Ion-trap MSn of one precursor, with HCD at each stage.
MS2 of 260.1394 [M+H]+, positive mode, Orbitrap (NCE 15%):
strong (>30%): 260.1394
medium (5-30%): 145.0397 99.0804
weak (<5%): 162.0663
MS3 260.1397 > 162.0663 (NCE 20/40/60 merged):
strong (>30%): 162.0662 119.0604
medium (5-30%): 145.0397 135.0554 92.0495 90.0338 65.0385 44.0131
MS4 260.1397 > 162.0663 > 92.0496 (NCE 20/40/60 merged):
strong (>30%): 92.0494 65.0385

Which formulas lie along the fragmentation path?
C14H18N3O2+ -(C6H10O)-> C8H8N3O+ -(C2H2N2O)-> C6H6N+
{"formula": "C14H17N3O2", "smiles": "CC1OCCC1(C)NC(=O)c1cccc2[nH]ncc12"}
